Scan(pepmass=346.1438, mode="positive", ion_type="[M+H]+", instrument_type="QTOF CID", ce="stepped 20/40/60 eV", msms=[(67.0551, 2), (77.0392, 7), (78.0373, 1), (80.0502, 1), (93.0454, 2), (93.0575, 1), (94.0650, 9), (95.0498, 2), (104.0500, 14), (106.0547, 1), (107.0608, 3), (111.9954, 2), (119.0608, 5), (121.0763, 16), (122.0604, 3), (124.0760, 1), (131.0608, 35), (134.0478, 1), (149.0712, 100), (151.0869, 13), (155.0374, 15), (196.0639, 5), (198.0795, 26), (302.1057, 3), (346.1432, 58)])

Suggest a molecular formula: C17H20ClN5O
Resolved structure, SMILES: CC(C)c1ncncc1C(=O)N1CCN(c2ccc(Cl)cn2)CC1
